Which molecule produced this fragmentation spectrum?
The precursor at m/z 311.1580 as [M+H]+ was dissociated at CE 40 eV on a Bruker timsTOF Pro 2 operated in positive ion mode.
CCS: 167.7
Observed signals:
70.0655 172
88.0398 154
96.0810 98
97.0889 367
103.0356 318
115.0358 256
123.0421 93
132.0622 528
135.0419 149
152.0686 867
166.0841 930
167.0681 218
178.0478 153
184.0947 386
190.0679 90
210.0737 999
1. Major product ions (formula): 210.0737 C8H11F3NO2+, 184.0947 C7H13F3NO+, 166.0841 C7H11F3N+, 152.0686 C6H9F3N+, 132.0622 C6H8F2N+
2. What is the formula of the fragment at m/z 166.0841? C7H11F3N+
3. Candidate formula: C13H21F3N2O3
4. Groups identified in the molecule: methoxy, urea, piperidine, trifluoromethyl
5. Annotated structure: COC1(C(F)(F)F)CCN(C(=O)NCC2CCCO2)CC1
